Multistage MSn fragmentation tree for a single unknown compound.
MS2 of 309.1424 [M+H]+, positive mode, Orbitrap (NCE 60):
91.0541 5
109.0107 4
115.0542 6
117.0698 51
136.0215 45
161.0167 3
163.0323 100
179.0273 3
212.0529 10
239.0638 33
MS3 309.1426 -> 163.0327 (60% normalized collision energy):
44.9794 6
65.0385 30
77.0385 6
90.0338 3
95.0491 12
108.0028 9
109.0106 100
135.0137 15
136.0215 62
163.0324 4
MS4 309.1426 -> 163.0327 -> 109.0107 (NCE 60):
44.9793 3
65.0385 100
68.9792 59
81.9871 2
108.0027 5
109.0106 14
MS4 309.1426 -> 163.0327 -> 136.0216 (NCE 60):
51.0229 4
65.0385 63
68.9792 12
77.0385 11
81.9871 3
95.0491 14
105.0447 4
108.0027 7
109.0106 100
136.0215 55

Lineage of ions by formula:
C19H21N2S+ -(C11H14)-> C8H7N2S+ -(C2H2N2)-> C6H5S+
C19H21N2S+ -(C11H14)-> C8H7N2S+ -(CHN)-> C7H6NS+
formula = C19H20N2S
smiles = CC(C)C1CN2C(=NC1c1ccccc1)Sc1ccccc12
